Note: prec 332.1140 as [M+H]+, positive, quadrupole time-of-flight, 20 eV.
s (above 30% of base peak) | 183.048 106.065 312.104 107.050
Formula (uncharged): C15H19F2NO3S
Tentative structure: CCS(=O)(=O)c1ccc(CNC(=O)CC2CC(F)(F)C2)cc1
